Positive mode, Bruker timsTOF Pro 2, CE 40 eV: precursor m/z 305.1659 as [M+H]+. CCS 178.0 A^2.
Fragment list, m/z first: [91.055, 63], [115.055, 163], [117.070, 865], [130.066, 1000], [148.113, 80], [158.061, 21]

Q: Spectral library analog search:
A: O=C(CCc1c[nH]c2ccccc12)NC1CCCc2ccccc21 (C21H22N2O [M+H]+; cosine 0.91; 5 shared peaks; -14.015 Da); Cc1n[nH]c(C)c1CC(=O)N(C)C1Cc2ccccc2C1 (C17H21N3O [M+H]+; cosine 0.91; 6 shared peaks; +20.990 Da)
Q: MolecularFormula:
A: C20H20N2O
Q: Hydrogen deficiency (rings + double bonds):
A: 12
Q: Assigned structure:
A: CN(C(=O)Cc1c[nH]c2ccccc12)C1Cc2ccccc2C1
